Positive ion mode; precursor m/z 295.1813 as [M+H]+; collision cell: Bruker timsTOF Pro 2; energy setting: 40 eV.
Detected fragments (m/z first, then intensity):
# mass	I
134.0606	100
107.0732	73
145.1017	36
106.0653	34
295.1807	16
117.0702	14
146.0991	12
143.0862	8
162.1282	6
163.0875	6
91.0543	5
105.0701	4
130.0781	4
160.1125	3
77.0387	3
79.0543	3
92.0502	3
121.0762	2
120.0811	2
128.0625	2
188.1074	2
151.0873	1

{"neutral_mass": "294.1732", "precursor_ion": "C19H23N2O+", "fragments": "163.0875 C9H11N2O+, 162.1282 C11H16N+, 145.1017 C11H13+, 143.0862 C11H11+, 134.0606 C8H8NO+, 117.0702 C9H9+, 107.0732 C7H9N+, 106.0653 C7H8N+", "formula": "C19H22N2O", "groups": "amide; benzene ring; pyridine", "smiles": "Cc1ccc(CC(=O)N2CCc3ccccc3C2(C)C)cn1"}
